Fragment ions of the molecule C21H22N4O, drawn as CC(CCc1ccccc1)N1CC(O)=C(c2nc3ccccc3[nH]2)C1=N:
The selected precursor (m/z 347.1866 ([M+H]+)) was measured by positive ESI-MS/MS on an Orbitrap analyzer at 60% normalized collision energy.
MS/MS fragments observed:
+++ [>30%]: [215.0926, 198.0658, 170.0710, 158.0709, 91.0538]
++ [5-30%]: [187.0975, 156.0552, 145.0756]
